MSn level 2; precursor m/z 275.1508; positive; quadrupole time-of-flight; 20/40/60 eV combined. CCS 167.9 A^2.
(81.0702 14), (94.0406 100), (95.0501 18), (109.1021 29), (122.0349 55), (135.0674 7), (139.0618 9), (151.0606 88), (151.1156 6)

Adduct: [M+H-H2O]+
Neutral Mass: 292.1535
Formula: C14H20N4O3
Fragments: 151.0606 C6H7N4O+, 122.0349 C5H4N3O+, 109.1021 C8H13+, 95.0501 C6H7O+, 94.0406 C4H4N3+
Smiles: Nc1nccnc1C(=O)NCC(C(=O)O)C1CCCCC1
